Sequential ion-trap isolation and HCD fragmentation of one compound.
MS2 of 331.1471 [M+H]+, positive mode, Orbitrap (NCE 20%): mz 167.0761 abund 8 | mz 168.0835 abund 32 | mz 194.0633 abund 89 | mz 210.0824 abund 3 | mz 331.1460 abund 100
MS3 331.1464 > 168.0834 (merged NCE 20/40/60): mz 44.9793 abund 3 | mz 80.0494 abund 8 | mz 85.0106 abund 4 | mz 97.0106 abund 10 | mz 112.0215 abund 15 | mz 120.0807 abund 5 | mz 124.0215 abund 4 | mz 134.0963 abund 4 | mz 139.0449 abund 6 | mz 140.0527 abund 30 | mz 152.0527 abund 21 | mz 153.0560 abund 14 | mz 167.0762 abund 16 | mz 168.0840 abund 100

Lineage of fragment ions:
C18H23N2O2S+ -(C9H9NO2)-> C9H14NS+
FORMULA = C18H22N2O2S
SMILES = CCN1CCCc2cc(C(=O)NCc3cccc(OC)c3)sc21
NAME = 7-ETHYL-N-[(3-METHOXYPHENYL)METHYL]-4H,5H,6H,7H-THIENO[2,3-B]PYRIDINE-2-CARBOXAMIDE
